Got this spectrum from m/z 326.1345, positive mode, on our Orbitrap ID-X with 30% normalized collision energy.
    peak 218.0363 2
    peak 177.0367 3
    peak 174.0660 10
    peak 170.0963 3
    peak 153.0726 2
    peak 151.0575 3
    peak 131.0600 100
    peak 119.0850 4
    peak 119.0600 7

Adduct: [M+H]+
Neutral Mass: 325.1283
Formula: C15H23N3OS2
Groups: amide; thiophene
Smiles: CCc1c(C(=O)NNC(=S)NC2CCCCC2)csc1C
